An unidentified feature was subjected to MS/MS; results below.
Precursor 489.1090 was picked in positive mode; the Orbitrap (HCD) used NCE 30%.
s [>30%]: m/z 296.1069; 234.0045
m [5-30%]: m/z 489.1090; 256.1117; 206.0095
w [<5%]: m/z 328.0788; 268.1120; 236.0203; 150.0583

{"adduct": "[M+H]+", "neutral_mass": "488.1011", "fragments": "256.1117 C11H18N3O2S+, 234.0045 C11H8NOS2+, 206.0095 C10H8NS2+", "formula": "C22H24N4O3S3", "groups": "amide, aniline nitrogen, sulfonamide, thioether, benzene ring, piperazine, thiazole", "smiles": "CS(=O)(=O)N1CCN(c2ccccc2NC(=O)CSc2nc(-c3ccccc3)cs2)CC1"}
